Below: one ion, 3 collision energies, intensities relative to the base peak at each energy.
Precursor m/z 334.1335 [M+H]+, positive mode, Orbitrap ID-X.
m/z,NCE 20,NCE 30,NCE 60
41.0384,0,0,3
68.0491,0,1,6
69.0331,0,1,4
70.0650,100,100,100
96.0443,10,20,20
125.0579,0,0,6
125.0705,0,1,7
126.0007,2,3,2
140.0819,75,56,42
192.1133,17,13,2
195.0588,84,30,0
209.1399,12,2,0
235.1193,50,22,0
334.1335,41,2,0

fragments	235.1193 C11H15N4O2+, 209.1399 C10H17N4O+, 195.0588 C9H11N2OS+, 192.1133 C10H14N3O+, 140.0819 C6H10N3O+, 96.0443 C5H6NO+, 70.0650 C4H8N+
formula	C15H19N5O2S
smiles	CN(C)c1ccc(OC2CCN(C(=O)Nc3cccs3)C2)nn1
